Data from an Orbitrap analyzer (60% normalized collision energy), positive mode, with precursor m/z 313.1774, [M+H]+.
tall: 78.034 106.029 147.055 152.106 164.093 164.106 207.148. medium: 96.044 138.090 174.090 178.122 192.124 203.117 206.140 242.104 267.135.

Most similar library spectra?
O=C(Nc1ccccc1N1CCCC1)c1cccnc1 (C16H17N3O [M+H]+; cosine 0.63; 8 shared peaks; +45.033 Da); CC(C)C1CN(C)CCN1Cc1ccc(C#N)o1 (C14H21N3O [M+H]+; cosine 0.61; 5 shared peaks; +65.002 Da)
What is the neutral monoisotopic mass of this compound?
312.1699
Molecular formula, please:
C16H20N6O
What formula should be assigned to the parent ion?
C16H21N6O+
Give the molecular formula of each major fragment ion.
164.093 C7H10N5+; 106.029 C6H4NO+; 78.034 C5H4N+
Which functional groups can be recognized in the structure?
amide, pyridine, pyrrolidine, pyrimidine
Top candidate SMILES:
CN(C)c1nc(N2CCCC2)ncc1NC(=O)c1cccnc1
